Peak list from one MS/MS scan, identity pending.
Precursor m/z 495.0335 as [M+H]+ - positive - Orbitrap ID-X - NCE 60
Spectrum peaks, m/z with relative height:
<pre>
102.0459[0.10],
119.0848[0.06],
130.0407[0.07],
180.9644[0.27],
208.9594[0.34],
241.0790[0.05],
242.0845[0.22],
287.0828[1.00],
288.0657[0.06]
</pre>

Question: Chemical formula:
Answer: C24H16BrFN2O4
Question: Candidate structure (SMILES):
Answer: O=C(O)Cc1ccc2oc(-c3ccc(NC(=O)C=Cc4ccc(Br)cc4)c(F)c3)nc2c1
